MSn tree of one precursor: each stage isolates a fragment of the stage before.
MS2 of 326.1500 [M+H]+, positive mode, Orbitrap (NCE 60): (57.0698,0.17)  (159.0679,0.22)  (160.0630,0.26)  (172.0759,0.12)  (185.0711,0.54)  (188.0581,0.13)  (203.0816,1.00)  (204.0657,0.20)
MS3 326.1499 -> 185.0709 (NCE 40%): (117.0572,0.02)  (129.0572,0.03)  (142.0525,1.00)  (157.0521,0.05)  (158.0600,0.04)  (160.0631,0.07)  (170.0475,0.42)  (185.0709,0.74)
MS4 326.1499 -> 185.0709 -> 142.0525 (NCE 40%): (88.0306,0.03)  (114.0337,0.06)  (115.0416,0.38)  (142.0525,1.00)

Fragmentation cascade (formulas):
C18H20N3O3+ -(C7H11NO2)-> C11H9N2O+ -(C2H3O)-> C9H6N2+
Top-ranked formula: C18H19N3O3. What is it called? N-(3-tert-butyl-1,2-oxazol-5-yl)-6-methoxyquinoline-4-carboxamide. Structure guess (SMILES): COc1ccc2nccc(C(=O)Nc3cc(C(C)(C)C)no3)c2c1.
